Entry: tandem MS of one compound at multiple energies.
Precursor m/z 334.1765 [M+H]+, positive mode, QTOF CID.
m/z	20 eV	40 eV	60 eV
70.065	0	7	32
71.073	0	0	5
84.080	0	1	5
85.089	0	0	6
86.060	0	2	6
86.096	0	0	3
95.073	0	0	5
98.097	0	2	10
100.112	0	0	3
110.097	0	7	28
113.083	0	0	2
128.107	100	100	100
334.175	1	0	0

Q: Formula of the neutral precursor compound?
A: C17H23N3O4
Q: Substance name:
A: 4-{[3-(3,4-dimethoxyphenyl)-1,2,4-oxadiazol-5-yl]methyl}-2,5-dimethylmorpholine
Q: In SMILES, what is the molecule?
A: COc1ccc(-c2noc(CN3CC(C)OCC3C)n2)cc1OC
